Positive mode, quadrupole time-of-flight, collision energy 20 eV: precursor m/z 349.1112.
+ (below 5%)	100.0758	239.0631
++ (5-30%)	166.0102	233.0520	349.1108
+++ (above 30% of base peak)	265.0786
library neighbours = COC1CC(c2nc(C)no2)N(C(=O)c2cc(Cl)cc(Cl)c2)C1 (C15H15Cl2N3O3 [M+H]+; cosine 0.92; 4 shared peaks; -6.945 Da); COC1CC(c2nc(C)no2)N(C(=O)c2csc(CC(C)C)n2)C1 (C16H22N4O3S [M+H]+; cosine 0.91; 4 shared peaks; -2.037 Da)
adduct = [M+H]+
formula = C16H14F2N4O3
smiles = COC1CC(c2nc(C)no2)N(C(=O)c2c(F)cc(C#N)cc2F)C1
